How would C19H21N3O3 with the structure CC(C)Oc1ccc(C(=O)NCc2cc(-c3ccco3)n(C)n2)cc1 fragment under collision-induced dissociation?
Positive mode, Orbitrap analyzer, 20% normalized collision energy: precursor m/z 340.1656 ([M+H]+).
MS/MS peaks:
121.0283:243 161.0709:655 163.0753:999 340.1646:209
